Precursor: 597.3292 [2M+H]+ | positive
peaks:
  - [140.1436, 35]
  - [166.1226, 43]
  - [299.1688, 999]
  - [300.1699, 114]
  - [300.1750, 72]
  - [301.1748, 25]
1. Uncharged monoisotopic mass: 298.1605
2. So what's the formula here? C14H20F2N4O
3. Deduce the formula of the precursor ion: C28H41F4N8O2+
4. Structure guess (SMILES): O=C(Nc1cnn(C(F)F)c1)N1CCC2(CCCC2)CC1
5. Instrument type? Bruker timsTOF Pro 2
6. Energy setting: 40 eV
7. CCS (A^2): 244.7
